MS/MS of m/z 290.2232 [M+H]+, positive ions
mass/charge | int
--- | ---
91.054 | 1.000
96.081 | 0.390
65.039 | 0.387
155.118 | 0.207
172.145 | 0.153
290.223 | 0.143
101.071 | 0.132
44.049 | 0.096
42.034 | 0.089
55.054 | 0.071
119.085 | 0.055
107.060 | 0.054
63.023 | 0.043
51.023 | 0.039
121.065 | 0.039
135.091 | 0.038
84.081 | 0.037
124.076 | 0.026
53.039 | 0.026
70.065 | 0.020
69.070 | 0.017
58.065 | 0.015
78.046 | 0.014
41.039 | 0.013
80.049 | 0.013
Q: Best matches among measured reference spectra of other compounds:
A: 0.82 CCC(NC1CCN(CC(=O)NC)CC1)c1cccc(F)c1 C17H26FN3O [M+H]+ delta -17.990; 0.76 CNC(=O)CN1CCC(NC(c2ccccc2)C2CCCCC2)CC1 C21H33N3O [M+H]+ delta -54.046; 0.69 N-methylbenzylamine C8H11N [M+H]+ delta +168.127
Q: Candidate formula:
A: C17H27N3O
Q: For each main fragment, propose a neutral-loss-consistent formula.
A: 172.145 C8H18N3O+; 155.118 C8H15N2O+; 96.081 C6H10N+; 91.054 C7H7+; 65.039 C5H5+
Q: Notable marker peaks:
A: 91.054 = benzyl/tropylium
Q: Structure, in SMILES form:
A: CCC(NC1CCN(CC(=O)NC)CC1)c1ccccc1
Q: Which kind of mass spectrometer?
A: Orbitrap ID-X, MSn scans merged into one pseudo-MS2
Q: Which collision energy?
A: stepped or merged NCE 20/30/40/45/60
